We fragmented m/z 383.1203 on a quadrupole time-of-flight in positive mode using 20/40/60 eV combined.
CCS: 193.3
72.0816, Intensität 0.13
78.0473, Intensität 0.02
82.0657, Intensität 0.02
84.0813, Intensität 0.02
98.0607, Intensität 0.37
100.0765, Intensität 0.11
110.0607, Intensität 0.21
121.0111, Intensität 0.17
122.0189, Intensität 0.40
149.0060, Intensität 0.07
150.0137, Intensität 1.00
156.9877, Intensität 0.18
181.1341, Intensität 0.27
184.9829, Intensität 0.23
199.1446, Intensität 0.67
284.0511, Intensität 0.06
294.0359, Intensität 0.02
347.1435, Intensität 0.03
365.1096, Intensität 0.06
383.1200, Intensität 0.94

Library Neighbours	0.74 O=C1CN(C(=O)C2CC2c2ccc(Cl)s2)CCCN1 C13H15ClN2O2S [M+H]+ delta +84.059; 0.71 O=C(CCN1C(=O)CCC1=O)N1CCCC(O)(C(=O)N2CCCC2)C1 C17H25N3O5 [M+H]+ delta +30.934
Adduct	[M+H]+
Candidate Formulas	C18H23ClN2O3S (+3.2 ppm), C14H27ClF3O2PS (+5.3 ppm), C11H20FN6O6P (-9.4 ppm); 151 CHNOPSFCl formulas within 10 ppm
Formula	C18H23ClN2O3S
Precursor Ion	C18H24ClN2O3S+
Fragments	199.1446 C10H19N2O2+, 122.0189 C7H6S+, 98.0607 C5H8NO+
Smiles	O=C(C1CC1c1ccc(Cl)s1)N1CCCC(O)(C(=O)N2CCCC2)C1
